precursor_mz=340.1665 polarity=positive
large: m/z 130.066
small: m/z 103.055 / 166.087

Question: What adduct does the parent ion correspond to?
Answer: [M+H]+
Question: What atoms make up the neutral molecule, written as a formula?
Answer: C19H21N3O3
Question: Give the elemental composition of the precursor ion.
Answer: C19H22N3O3+
Question: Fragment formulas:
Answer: 130.066 C9H8N+
Question: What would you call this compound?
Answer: 2-(1,3-dioxo-octahydro-1H-isoindol-2-yl)-N-[(1H-indol-2-yl)methyl]acetamide
Question: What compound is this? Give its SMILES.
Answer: C1CCCC2C(=O)N(CC(=O)NCc3cc4ccccc4[nH]3)C(=O)C12
Question: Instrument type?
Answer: Bruker timsTOF Pro 2
Question: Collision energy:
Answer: 40 eV
Question: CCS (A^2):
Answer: 179.5
